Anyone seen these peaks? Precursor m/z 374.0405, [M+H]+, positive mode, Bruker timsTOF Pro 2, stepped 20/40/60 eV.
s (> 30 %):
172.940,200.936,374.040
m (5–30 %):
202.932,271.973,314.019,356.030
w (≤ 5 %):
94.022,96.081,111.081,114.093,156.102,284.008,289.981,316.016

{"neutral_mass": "373.0325", "precursor_ion": "C15H18BrFNO4+", "fragments": "356.030 C15H16BrFNO3+, 314.019 C13H14BrFNO2+, 271.973 C10H8BrFNO2+, 200.936 C7H3BrFO+, 172.940 C6H3BrF+", "neutral_losses": "H2O (water) to 356.030; C2H4O2 (acetic acid) to 314.019", "formula": "C15H17BrFNO4", "rdbe": "7", "groups": "carboxylic acid, amide, benzene ring, aryl fluoride, aryl bromide", "smiles": "O=C(O)CCN(CC1CCCO1)C(=O)c1cc(F)ccc1Br"}
